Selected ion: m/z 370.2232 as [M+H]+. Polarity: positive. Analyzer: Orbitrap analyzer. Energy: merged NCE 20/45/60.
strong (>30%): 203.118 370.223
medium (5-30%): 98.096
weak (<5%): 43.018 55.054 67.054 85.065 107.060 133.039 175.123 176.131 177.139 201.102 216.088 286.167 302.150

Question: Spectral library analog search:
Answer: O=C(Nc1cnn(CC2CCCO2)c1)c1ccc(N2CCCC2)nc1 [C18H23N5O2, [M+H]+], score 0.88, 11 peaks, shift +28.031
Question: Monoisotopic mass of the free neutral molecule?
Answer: 369.2165
Question: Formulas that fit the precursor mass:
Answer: C20H27N5O2 (-1.5 ppm), C11H29FN9O2P (-1.8 ppm), C19H31NO6 (+2.1 ppm); 18 CHNOPSFCl formulas within 5 ppm
Question: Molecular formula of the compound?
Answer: C20H27N5O2
Question: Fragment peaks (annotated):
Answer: 203.118 C12H15N2O+, 177.139 C11H17N2+, 98.096 C6H12N+, 43.018 C2H3O+
Question: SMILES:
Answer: O=C(Nc1cnn(CC2CCCO2)c1)c1ccc(N2CCC(C)CC2)nc1
